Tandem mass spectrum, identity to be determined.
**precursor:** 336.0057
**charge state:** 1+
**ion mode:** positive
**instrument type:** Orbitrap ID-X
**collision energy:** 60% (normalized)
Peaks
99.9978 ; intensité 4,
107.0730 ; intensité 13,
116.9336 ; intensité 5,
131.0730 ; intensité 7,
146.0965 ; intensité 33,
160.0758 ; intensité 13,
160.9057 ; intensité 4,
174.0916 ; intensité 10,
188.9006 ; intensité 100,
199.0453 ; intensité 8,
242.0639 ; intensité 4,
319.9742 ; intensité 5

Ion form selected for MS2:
[M+H]+
Anyone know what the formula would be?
C15H14BrNOS
Can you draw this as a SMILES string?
CN(C)c1ccc(C=CC(=O)c2ccc(Br)s2)cc1
